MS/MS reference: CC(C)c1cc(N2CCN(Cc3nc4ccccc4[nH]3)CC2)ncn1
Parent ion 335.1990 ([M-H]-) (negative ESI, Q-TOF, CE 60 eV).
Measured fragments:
121.066=0.02 = C6H7N3-
130.054=1.00 = C8H6N2-
136.088=0.37 = C7H10N3-
143.060=0.04 = C9H7N2-
